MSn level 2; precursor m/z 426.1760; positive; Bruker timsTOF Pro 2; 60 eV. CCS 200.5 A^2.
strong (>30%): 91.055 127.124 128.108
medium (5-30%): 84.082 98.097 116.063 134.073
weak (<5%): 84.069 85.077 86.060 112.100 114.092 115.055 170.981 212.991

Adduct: [M+H]+
Formula: C20H32BrN3O2
Smiles: CC(CN1CCOCC1)N1CCN(C(C)(CO)c2ccc(Br)cc2)CC1
